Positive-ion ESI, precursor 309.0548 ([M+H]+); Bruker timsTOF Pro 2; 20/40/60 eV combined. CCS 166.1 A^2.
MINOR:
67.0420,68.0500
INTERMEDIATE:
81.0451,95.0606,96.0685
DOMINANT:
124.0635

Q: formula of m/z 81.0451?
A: C4H5N2+
Q: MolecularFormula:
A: C13H12N2O5S
Q: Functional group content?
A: carboxylic acid; sulfonamide; benzene ring; pyridine
Q: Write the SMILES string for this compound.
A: Cn1cccc(NS(=O)(=O)c2ccc(C(=O)O)cc2)c1=O
